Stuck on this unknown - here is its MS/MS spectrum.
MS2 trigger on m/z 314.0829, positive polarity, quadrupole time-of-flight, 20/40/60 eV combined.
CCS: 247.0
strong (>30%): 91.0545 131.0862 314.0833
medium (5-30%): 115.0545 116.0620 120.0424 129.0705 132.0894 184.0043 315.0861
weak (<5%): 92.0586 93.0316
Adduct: [M+Na]+
Neutral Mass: 291.0929
Precursor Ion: C15H17NNaO3S+
Fragments: 184.0043 C5H7NNaO3S+, 131.0862 C10H11+, 116.0620 C9H8+, 115.0545 C9H7+, 91.0545 C7H7+
Diagnostic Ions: 91.0545 = benzyl/tropylium
Formula: C15H17NO3S
Rdbe: 8
Groups: benzene ring
Smiles: Cc1cc(CS(=O)(=O)Cc2ccc3c(c2)CCC3)no1
